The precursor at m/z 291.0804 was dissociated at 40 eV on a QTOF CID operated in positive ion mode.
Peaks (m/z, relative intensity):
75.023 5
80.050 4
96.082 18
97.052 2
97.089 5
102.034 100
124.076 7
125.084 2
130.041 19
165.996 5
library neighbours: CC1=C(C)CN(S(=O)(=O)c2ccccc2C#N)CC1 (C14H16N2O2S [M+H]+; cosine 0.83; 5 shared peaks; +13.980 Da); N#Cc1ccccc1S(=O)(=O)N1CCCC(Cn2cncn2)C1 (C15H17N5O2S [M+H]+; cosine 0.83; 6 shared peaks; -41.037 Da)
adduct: [M+H-H2O]+
formula: C14H16N2O4S
name: 3-[1-(2-cyanobenzenesulfonyl)pyrrolidin-2-yl]propanoic acid
smiles: N#Cc1ccccc1S(=O)(=O)N1CCCC1CCC(=O)O
